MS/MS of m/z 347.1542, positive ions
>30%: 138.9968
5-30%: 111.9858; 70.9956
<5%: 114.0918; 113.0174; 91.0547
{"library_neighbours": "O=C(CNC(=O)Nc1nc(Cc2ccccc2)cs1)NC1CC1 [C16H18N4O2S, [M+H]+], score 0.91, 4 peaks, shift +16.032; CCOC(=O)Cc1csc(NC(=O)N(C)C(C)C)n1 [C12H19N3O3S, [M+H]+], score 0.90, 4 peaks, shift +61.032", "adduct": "[M+H]+", "formula": "C17H22N4O2S", "fragments": "138.9968 C5H3N2OS+; 114.0918 C6H12NO+; 113.0174 C4H5N2S+; 111.9858 C4H2NOS+; 91.0547 C7H7+", "diagnostic_ions": "91.0547 = benzyl/tropylium", "smiles": "c1ccccc1Cc1csc(NC(=O)NCC(C)(C)C(=O)NC)n1", "instrument": "Bruker timsTOF Pro 2", "collision_energy": "60 eV", "ccs": "185.8"}
